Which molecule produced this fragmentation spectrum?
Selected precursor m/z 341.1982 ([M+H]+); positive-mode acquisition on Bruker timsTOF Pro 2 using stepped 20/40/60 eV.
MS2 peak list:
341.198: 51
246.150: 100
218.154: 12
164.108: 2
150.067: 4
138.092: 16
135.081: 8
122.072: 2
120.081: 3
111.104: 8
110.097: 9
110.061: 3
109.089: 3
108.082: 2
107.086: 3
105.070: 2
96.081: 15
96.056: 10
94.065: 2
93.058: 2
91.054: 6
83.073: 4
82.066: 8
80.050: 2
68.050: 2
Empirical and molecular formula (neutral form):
C19H24N4O2
Write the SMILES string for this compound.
c1cc(OCCN2CCC(C(=O)Nc3ncccn3)CC2)ccc1C
Identity:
1-[2-(4-methylphenoxy)ethyl]-N-(pyrimidin-2-yl)piperidine-4-carboxamide
